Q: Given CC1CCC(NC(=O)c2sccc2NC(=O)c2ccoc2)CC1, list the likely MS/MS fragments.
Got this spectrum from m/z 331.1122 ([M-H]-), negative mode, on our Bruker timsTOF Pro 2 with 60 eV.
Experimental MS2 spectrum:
[67.018, 11] = C4H3O-|[95.990, 16] = C4H2NS-|[96.998, 2]|[98.006, 12] = C4H4NS-|[121.011, 4]|[123.986, 100] = C5H2NOS-|[126.000, 3] = C5H4NOS-|[134.005, 4] = C7H4NS-|[136.022, 9] = C7H6NS-|[163.009, 9] = C8H5NOS-|[164.017, 29] = C8H6NOS-
CCS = 180.9
